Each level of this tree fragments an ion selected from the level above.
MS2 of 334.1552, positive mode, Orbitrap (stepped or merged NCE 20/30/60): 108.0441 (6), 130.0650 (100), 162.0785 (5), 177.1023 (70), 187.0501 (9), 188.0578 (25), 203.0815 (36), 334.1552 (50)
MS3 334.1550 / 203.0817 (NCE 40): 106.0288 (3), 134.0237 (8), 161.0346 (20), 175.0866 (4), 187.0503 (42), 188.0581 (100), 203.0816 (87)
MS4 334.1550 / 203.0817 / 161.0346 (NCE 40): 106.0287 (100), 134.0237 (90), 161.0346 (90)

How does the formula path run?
C20H20N3O2+, minus C9H9N gives C11H11N2O2+, minus C3H6 gives C8H5N2O2+
Q: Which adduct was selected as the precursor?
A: [M+H]+
Q: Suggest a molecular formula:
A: C20H19N3O2
Q: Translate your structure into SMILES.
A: c1c(NC(=O)Cc2c[nH]c3ccccc23)ccc2oc(C(C)C)nc12
